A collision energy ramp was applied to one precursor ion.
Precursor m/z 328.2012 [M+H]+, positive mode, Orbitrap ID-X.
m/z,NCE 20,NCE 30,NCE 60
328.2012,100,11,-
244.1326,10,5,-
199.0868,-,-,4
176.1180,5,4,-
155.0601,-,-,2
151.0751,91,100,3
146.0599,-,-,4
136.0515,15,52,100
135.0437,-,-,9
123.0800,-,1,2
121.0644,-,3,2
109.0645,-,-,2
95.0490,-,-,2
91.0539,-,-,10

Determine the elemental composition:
C19H25N3O2
Structure, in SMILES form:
c1cncc(CN2CCN(Cc3cccc(OC)c3OC)CC2)c1
State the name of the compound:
1-(2,3-dimethoxybenzyl)-4-(pyridin-3-ylmethyl)piperazine
